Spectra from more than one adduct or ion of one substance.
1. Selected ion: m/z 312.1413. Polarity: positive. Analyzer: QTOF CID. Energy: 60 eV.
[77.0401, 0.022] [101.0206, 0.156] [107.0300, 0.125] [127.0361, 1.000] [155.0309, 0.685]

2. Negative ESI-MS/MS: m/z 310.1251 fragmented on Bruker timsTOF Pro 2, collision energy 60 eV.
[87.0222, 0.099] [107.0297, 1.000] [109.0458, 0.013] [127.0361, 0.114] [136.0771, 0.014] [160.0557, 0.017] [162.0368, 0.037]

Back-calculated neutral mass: 311.1340 from 312.1413 as [M+H]+, 311.1324 from 310.1251 as [M-H]-.
1. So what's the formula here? C16H19F2NO3
2. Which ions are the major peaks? from the [M-H]- precursor, 127.0361 C7H5F2-, 107.0297 C7H4F-, 87.0222 C7H3-
3. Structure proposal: Cc1cc(F)c(C(=O)N2CCCC(CCC(=O)O)C2)cc1F
4. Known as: 3-[1-(2,5-difluoro-4-methylbenzoyl)piperidin-3-yl]propanoic acid
